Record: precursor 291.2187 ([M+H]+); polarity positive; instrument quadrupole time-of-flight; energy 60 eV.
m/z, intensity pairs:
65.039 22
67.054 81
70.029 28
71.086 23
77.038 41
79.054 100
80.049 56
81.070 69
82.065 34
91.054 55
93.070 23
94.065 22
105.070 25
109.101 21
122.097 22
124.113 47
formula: C16H26N4O
groups: amide; pyrrolidine
smiles: CC(C)CCn1cc(C(=O)N2CCC3CCCCC32)nn1
